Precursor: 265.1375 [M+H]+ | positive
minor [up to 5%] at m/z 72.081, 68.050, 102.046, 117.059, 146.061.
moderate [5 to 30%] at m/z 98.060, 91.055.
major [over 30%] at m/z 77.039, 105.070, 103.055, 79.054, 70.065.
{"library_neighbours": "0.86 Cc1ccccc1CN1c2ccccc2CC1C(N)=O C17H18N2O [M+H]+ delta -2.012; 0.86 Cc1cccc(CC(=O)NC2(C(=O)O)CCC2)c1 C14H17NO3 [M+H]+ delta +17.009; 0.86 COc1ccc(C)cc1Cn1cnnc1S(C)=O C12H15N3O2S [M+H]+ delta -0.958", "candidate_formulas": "C14H20N2OS (+2.2 ppm), C9H15F3N6 (-3.1 ppm), C12H25O2PS (-4.0 ppm), C12H22FO3P (+4.4 ppm), C7H17FN8S (+8.1 ppm); 16 CHNOPSFCl formulas within 10 ppm", "formula": "C14H20N2OS", "smiles": "CSCc1cccc(CNC(=O)N2CCCC2)c1", "instrument": "Bruker timsTOF Pro 2", "collision_energy": "60 eV", "ccs": "163.8"}
